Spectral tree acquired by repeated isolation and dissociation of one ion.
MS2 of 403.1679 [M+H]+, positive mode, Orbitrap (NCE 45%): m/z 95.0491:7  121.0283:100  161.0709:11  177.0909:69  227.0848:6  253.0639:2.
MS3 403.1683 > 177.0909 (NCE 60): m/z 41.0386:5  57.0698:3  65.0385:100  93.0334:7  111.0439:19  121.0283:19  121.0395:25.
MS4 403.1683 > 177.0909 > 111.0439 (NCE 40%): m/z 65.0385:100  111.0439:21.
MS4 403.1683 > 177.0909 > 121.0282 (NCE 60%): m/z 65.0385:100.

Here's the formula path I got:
C21H27N2O4S+ -(C10H14N2O2S)-> C11H13O2+ -(C4H8)-> C7H5O2+
formula	C21H26N2O4S
smiles	CCCCOc1ccc(C(=O)Nc2cc(N3CCCS3(=O)=O)ccc2C)cc1
